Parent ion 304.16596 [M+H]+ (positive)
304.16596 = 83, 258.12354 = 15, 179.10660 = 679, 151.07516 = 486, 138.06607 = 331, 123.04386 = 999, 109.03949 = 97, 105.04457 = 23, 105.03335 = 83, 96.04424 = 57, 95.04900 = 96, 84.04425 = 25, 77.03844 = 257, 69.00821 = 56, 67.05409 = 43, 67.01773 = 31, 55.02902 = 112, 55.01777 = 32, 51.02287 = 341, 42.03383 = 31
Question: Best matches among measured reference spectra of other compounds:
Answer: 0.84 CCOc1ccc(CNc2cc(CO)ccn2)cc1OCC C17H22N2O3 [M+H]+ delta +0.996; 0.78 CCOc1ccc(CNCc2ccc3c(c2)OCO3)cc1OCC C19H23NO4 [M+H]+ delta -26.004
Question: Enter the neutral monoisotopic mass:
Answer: 303.1583
Question: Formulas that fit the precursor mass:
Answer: C16H21N3O3 (+1.3 ppm), C14H23F2N3S (+2.0 ppm), C15H26ClNO3 (-4.7 ppm); 12 CHNOPSFCl formulas within 5 ppm
Question: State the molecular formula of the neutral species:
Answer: C16H21N3O3
Question: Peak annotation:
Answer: 179.10660 C11H15O2+; 151.07516 C9H11O2+; 138.06607 C6H8N3O+; 109.03949 C5H5N2O+; 77.03844 C6H5+
Question: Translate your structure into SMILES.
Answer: CCOc1ccc(CNc2nc(=O)cc(C)[nH]2)cc1OCC
Question: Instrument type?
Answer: Orbitrap ID-X, MSn scans merged into one pseudo-MS2
Question: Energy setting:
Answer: stepped or merged NCE 20/30/40/60
